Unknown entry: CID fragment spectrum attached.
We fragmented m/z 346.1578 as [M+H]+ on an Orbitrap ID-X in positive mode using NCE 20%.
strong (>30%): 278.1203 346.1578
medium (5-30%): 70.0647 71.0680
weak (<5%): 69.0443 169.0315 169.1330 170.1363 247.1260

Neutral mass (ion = [M+H]+): 346.1578 - 1.0073 = 345.1505 Da.
Tolerance 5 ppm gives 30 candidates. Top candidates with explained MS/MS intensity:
C10H19N9O5 -1.1 ppm, 90%
C18H23N3O2S -1.7 ppm, 90%
C10H25ClFN7OS -2.5 ppm, 90%
C15H24FN3O3S -5.0 ppm, 90%
Although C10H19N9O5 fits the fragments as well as C18H23N3O2S does, the formula is C18H23N3O2S (-1.7 ppm, RDBE 9).
Major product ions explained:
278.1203 C15H20NO2S+, loss of C3H4N2
70.0647 C4H8N+, loss of C14H16N2O2S; pyrrolinium (proline/pyrrolidine immonium)
For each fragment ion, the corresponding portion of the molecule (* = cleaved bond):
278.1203 *C1CC2CCC(C1)N2S(=O)(=O)c1ccc(C)cc1C
Final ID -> Cc1ccc(S(=O)(=O)N2C3CCC2CC(n2ccnc2)C3)c(C)c1 | C18H23N3O2S
Stereochemistry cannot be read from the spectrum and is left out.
